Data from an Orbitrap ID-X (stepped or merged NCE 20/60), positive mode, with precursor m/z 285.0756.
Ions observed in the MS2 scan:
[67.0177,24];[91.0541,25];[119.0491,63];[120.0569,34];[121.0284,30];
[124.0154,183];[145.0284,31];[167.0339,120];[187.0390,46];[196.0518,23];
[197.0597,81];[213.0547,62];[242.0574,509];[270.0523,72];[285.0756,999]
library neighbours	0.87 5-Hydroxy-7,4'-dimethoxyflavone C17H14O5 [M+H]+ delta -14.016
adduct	[M+H]+
formula	C16H12O5
fragments	270.0523 C15H10O5+, 242.0574 C14H10O4+, 145.0284 C9H5O2+, 119.0491 C8H7O+
np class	Shikimates and Phenylpropanoids; Flavonoids; Flavones
groups	phenol; methoxy; benzene ring
smiles	COc1cc(O)c2c(=O)cc(-c3ccc(O)cc3)oc2c1
name	Genkwanin
reported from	Salvia rosmarinus, Daphne genkwa and others
